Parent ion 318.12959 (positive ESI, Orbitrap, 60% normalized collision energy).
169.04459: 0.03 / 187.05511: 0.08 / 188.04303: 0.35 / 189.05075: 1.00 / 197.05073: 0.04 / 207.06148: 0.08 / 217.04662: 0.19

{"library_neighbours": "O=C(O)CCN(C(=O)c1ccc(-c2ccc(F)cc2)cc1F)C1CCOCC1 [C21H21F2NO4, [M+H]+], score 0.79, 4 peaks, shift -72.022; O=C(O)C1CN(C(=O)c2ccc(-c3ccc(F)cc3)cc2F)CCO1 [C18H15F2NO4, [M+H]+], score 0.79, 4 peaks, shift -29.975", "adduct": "[M+H]+", "neutral_mass": "317.1227", "formula": "C18H17F2NO2", "smiles": "c1(-c2c(F)cccc2F)cccc(C(=O)N2CCCC(O)C2)c1"}
